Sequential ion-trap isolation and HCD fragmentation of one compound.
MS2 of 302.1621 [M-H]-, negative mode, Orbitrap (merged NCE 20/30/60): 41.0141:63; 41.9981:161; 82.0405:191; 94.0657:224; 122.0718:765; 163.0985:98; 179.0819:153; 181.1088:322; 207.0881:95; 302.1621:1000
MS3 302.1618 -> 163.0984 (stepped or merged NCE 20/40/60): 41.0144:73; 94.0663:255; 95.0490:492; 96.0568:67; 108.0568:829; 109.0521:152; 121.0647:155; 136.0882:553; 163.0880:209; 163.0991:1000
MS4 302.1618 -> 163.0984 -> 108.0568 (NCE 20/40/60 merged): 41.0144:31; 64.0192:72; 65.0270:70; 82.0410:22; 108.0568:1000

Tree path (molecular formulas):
C15H20N5O2- -(C7H9NO2)-> C8H11N4- -(C3H5N)-> C5H6N3-
formula: C15H21N5O2
smiles: Cc1cc(C)c(C(=O)NCC2CCC(c3n[nH]c(C)n3)O2)[nH]1
name: 3,5-dimethyl-N-{[(2R,5S)-5-(3-methyl-1H-1,2,4-triazol-5-yl)oxolan-2-yl]methyl}-1H-pyrrole-2-carboxamide
